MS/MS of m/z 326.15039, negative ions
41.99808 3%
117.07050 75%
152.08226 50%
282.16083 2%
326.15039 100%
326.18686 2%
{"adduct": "[M-H]-", "neutral_mass": "327.1583", "formula": "C18H21N3O3", "precursor_ion": "C18H20N3O3-", "fragments": "152.08226 C7H10N3O-, 117.07050 C9H9-", "diagnostic_ions": "41.99808 = cyanate", "smiles": "CC(C)n1ccc(C(=O)N2CC(C(=O)O)C(c3ccccc3)C2)n1", "name": "(3S,4R)-4-phenyl-1-[1-(propan-2-yl)-1H-pyrazole-3-carbonyl]pyrrolidine-3-carboxylic acid", "instrument": "Orbitrap ID-X", "collision_energy": "20% (normalized)"}
